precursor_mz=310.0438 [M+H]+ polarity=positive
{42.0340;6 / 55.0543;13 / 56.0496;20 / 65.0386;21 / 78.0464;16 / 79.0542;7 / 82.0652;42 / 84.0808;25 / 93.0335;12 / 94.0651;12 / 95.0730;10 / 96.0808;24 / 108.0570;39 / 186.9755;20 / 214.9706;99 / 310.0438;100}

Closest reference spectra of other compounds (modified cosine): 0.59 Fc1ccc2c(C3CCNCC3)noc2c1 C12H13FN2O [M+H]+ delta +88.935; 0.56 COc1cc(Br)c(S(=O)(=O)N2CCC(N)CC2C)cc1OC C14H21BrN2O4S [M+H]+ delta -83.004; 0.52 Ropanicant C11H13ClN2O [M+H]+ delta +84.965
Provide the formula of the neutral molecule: C14H16BrNO2
Write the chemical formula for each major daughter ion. 84.0808 C5H10N+; 82.0652 C5H8N+; 65.0386 C5H5+
Diagnostic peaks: 84.0808 = tetrahydropyridinium (piperidine type)
Superclass/class: Organoheterocyclic compounds / Benzofurans
Candidate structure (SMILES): COc1cc(Br)c2oc(C3CCNCC3)cc2c1
What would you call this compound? Brofaromine
Which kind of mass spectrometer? Orbitrap ID-X, MSn scans merged into one pseudo-MS2
Which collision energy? NCE 20/40/45/60 merged
